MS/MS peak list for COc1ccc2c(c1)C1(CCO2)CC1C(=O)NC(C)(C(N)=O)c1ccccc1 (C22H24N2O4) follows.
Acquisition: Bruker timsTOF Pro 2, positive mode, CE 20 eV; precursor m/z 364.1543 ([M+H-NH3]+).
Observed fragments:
large (above 30% of base peak):
120.0813 [C8H10N+] 217.0863 [C13H13O3+]
medium (5-30%):
189.0917 [C12H13O2+] 336.1601 [C21H22NO3+]
small (below 5%):
364.1545 [C22H22NO4+]
